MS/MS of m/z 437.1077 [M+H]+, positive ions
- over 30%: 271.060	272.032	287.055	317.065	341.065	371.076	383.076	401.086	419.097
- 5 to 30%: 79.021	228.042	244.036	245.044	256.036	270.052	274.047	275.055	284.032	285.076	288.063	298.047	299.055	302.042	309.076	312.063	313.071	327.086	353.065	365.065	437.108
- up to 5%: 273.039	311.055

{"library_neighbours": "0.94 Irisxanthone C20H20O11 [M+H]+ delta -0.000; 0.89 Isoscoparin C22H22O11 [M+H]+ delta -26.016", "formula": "C20H20O11", "precursor_ion": "C20H21O11+", "name": "7-O-Methylmangiferin", "smiles": "COc1cc2c(=O)c3c(O)c(C4OC(CO)C(O)C(O)C4O)c(O)cc3oc2cc1O", "instrument": "Orbitrap ID-X, MSn scans merged into one pseudo-MS2", "collision_energy": "merged NCE 15/20/40/60"}
